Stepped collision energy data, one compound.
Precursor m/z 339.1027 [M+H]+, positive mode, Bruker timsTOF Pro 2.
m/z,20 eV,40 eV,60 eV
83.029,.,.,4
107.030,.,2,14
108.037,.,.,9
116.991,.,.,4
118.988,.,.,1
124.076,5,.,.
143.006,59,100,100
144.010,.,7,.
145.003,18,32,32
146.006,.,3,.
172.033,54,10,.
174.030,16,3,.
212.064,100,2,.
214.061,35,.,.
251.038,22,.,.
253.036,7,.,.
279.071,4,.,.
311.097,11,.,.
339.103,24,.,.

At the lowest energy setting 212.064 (C11H12ClFN+) is the base peak; at the highest, 143.006 (C7H5ClF+) is.
Formula	C15H16ClFN4O2
Smiles	COC(=O)c1cn(C2CCN(Cc3cc(F)ccc3Cl)C2)nn1
